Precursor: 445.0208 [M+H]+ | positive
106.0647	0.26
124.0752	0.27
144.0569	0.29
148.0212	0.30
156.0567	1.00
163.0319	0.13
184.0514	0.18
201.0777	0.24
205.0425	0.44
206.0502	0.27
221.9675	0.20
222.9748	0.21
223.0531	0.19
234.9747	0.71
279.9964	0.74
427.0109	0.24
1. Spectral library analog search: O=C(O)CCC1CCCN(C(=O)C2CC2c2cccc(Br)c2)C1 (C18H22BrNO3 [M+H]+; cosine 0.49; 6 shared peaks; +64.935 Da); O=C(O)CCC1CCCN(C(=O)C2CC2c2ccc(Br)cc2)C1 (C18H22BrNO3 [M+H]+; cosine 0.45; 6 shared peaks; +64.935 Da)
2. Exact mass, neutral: 444.0143
3. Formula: C20H17BrN2O3S
4. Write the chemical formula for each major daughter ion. 279.9964 C12H11BrNO2+; 205.0425 C10H9N2OS+; 156.0567 C11H8O+
5. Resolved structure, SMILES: O=C(COc1ccc2ccccc2c1Br)NC(=S)Nc1cccc(CO)c1
6. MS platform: Orbitrap ID-X
7. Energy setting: merged NCE 20/30/60
